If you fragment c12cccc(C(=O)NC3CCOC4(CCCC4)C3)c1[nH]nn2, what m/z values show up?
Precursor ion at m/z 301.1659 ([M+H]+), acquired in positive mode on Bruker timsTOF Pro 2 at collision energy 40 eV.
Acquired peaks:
- 146.0357 / 1.00
- 95.0864 / 0.13
- 93.0707 / 0.13
- 79.0551 / 0.07
- 121.1018 / 0.06
- 163.0626 / 0.05
- 164.0480 / 0.05
- 118.0296 / 0.03
- 77.0394 / 0.03
- 90.0345 / 0.03
CCS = 170.7
